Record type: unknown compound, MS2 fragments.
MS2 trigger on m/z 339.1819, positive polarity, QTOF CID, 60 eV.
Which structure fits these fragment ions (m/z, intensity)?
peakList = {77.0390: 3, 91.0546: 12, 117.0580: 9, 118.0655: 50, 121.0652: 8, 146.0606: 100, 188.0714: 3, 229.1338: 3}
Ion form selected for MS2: [M+H]+
Neutral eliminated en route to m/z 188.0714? C8H13N3
Formula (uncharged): C19H22N4O2
RDBE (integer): 11
Q: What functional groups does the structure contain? amide; benzene ring; pyrrolidine; pyrazole
2D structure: CC(=O)N1CCc2cc(C(=O)N3CCCC3Cn3cccn3)ccc21
